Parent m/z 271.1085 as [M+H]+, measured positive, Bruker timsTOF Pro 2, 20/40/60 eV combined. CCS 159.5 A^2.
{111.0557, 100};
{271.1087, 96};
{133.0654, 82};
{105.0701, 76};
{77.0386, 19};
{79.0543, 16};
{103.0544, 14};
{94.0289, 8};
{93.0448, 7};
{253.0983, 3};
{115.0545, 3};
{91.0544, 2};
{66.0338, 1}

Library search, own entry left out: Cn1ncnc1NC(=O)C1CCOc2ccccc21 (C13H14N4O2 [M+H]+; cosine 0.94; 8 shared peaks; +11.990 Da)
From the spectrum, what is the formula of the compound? C15H14N2O3
Peak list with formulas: 133.0654 C9H9O+, 111.0557 C5H7N2O+, 105.0701 C8H9+
Equivalents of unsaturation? 10
Functional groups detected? amide; benzene ring; pyridine
SMILES: O=C(Nc1ncccc1O)C1CCOc2ccccc21
